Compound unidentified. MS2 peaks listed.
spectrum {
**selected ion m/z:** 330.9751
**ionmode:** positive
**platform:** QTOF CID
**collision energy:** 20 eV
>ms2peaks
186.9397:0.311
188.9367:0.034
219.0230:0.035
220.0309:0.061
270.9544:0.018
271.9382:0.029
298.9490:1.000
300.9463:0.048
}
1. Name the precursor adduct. [M+H]+
2. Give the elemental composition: C11H11BrN2O3S
3. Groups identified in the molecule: amide, methoxy, furan, thiazole, aryl bromide
4. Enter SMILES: COCc1csc(NC(=O)c2oc(Br)cc2C)n1
